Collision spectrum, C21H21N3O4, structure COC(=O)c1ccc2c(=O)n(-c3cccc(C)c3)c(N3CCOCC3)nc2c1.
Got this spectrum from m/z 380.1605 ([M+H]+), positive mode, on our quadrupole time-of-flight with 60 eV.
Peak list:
strong (>30%): 91.0549 [C7H7+] 117.0582 120.0452 205.0765 [C14H9N2+] 206.0812 233.0713 [C15H9N2O+] 234.0788 293.0920 [C17H13N2O3+]
medium (5-30%): 207.0775 261.0662 [C16H9N2O2+]
